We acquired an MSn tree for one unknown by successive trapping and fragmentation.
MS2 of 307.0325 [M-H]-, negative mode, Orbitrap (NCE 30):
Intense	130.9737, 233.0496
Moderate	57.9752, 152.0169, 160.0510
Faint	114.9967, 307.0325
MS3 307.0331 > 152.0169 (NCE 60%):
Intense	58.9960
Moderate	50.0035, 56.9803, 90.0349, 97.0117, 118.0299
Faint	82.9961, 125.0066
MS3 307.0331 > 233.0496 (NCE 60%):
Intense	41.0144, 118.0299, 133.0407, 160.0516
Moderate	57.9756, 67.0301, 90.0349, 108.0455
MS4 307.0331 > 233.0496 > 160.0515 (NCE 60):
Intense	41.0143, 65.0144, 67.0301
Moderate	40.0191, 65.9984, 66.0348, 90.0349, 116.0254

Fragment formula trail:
C12H11N4O2S2- -(C5H5N3OS)-> C7H6NOS-
- what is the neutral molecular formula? C12H12N4O2S2
- Structure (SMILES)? Cc1nnc(SCC(=O)Nc2oc(C)c(C)c2C#N)s1
